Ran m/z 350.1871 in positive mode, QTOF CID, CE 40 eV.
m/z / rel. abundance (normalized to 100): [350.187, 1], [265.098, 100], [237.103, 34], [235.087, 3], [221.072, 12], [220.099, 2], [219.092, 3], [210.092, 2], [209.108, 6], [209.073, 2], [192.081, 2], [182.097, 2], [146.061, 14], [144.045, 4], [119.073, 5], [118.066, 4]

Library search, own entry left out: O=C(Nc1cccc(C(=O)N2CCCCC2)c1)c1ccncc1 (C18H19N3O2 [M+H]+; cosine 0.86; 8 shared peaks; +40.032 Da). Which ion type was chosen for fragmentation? [M+H]+. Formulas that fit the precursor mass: C21H23N3O2 (+2.3 ppm), C15H25F2N3O4 (-4.3 ppm), C10H25F2N5O6 (+7.3 ppm), C18H24F5N (-8.8 ppm); 39 CHNOPSFCl formulas within 10 ppm. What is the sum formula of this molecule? C21H23N3O2. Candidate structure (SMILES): O=C(Nc1cccc(C(=O)N2CCCCC2)c1)c1ccnc(C2CC2)c1.
